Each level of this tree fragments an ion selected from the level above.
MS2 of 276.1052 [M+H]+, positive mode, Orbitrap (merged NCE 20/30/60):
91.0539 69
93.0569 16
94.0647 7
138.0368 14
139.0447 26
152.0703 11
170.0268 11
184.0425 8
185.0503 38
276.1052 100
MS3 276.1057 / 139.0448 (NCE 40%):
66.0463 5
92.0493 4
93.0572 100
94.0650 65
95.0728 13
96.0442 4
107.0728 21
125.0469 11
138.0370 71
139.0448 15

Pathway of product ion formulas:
C15H18NO2S+, minus C8H9O2 gives C7H9NS+
Q: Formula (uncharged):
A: C15H17NO2S
Q: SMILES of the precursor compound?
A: COc1cc(C)nc(OC)c1SCc1ccccc1
